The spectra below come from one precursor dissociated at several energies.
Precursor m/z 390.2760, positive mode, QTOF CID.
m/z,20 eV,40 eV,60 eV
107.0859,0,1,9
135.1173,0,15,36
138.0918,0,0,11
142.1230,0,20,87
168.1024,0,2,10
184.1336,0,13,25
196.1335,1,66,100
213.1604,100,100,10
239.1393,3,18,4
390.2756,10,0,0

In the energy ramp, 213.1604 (C11H21N2O2+) starts as the base peak and 196.1335 (C11H18NO2+) ends as it.
{"adduct": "[M+H]+", "fragments": "239.1393 C12H19N2O3+; 213.1604 C11H21N2O2+; 196.1335 C11H18NO2+; 184.1336 C10H18NO2+; 168.1024 C9H14NO2+; 142.1230 C8H16NO+; 138.0918 C8H12NO+; 135.1173 C10H15+", "formula": "C22H35N3O3", "smiles": "O=C(NCCC(=O)N1CCC2(CCCOC2)C1)NC12CC3CC(CC(C3)C1)C2"}
